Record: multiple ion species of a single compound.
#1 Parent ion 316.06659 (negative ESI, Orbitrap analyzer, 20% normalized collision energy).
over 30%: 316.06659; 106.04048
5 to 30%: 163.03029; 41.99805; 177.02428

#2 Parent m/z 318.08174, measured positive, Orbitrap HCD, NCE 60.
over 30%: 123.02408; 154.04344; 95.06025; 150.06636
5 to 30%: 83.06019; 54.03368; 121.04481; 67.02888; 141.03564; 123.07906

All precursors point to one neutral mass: 317.0739 from 316.06659 as [M-H]-; 317.0745 from 318.08174 as [M+H]+.
Formula	C14H12FN5OS
Fragments	from the [M+H]+ precursor, 154.04344 C6H8N3S+; 141.03564 C5H7N3S+; 95.06025 C5H7N2+; 67.02888 C3H3N2+
Smiles	Cc1cc(N)nc(SCc2nnc(-c3ccc(F)cc3)o2)n1
